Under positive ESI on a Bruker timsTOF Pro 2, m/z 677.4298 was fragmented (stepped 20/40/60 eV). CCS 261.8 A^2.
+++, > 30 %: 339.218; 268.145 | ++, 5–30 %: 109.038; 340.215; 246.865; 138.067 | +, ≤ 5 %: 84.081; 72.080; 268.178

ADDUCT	[2M+H]+
NEUTRAL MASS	338.2107
FORMULA	C20H26N4O
FRAGMENTS	339.218 C20H27N4O+, 268.145 C16H18N3O+, 109.038 C5H5N2O+
GROUPS	amide, tertiary amine, benzene ring, piperidine, pyrrolidine, pyrazole
SMILES	Cc1[nH]ncc1C(=O)N1CCC(c2ccccc2)(N2CCCC2)CC1
